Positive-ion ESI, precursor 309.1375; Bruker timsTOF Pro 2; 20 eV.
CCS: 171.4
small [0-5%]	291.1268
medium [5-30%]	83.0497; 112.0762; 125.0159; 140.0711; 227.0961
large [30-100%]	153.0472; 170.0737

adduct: [M+H]+
fragments: 170.0737 C9H13ClN+; 153.0472 C9H10Cl+; 140.0711 C7H10NO2+; 125.0159 C7H6Cl+; 83.0497 C5H7O+
formula: C16H21ClN2O2
rdbe: 7
groups: amide, benzene ring, aryl chloride
smiles: CC(Cc1ccccc1Cl)NC(=O)CNC(=O)C1CC1C
name: N-[1-(2-chlorophenyl)propan-2-yl]-2-[(2-methylcyclopropyl)formamido]acetamide
